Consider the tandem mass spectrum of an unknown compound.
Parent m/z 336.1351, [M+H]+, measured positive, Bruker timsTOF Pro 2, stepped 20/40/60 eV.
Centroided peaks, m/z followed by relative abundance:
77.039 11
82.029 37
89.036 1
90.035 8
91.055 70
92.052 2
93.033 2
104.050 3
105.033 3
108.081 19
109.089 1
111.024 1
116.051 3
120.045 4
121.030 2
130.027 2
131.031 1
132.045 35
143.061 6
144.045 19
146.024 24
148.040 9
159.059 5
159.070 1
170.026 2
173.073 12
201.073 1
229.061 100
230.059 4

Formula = C19H17N3O3
Smiles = Cc1cc(C(=O)Nc2ccccc2C(=O)NCc2ccccc2)on1
